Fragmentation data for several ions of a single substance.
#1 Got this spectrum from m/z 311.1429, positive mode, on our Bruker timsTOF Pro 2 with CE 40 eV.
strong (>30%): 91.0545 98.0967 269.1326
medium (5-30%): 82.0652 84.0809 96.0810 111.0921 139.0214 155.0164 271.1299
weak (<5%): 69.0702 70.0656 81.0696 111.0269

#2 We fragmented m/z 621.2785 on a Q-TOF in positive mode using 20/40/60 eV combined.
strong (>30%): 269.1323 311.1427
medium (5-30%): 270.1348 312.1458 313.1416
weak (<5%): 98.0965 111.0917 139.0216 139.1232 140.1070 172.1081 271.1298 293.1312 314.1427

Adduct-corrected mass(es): 310.1356 from 311.1429 as [M+H]+, 310.1356 from 621.2785 as [2M+H]+.
FORMULA	C15H22N2O3S
FRAGMENTS	from the [2M+H]+ precursor, 311.1427 C15H23N2O3S+; 293.1312 C15H21N2O2S+; 139.0216 C7H7OS+; 98.0965 C6H12N+
SMILES	S(=O)(=O)(NCC1CCCN(C(C)=O)C1)c1ccc(C)cc1
